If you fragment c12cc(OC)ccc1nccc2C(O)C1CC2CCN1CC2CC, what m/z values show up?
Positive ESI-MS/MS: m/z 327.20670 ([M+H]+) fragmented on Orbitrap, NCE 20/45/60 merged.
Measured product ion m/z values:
327.20697 100 C20H27N2O2+
309.19709 14 C20H25N2O+
253.13441 5 C16H17N2O+
227.11875 6 C14H15N2O+
198.09195 8 C13H12NO+
186.09182 13 C12H12NO+
184.07622 12 C12H10NO+
172.07614 17 C11H10NO+
160.07599 18 C10H10NO+
110.09644 8 C7H12N+
55.05415 40 C4H7+
